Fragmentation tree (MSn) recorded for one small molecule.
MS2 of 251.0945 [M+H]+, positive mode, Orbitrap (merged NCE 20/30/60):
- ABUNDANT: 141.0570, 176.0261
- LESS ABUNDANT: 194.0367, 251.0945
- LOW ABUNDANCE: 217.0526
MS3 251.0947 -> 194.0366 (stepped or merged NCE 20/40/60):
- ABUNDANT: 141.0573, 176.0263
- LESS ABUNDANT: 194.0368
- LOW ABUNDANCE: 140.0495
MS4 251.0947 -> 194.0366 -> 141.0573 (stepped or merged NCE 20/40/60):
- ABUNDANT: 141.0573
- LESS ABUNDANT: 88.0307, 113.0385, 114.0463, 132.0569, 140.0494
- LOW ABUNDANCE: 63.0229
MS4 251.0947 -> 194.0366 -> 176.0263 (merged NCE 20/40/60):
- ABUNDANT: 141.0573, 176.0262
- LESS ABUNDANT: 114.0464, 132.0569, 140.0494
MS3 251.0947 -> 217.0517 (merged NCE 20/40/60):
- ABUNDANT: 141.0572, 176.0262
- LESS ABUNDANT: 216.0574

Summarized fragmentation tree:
C13H16ClN2O+ -(C3H7N)-> C10H9ClNO+ -(ClH2O)-> C10H7N+
C13H16ClN2O+ -(C3H7N)-> C10H9ClNO+ -(H2O)-> C10H7ClN+
C13H16ClN2O+ -(CH6O)-> C12H10ClN2+
FORMULA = C13H15ClN2O
SMILES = CC(O)CNCc1ccc(Cl)c2cccnc12
